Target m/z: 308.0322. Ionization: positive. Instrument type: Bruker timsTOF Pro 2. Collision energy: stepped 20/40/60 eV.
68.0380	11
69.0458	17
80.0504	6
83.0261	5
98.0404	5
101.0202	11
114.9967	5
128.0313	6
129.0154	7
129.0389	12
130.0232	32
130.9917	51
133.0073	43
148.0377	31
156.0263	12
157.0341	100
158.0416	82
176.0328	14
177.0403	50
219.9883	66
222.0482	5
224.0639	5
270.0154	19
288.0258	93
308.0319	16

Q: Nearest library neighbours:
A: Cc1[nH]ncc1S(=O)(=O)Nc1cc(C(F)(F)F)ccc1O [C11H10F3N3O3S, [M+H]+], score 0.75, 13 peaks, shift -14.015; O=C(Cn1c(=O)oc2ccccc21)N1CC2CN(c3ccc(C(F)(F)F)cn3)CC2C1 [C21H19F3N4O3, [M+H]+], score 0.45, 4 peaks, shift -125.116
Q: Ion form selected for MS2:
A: [M+H]+
Q: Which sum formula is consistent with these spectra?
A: C10H8F3N3O3S
Q: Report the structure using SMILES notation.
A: c1(NS(=O)(=O)c2cn[nH]c2)cc(C(F)(F)F)ccc1O
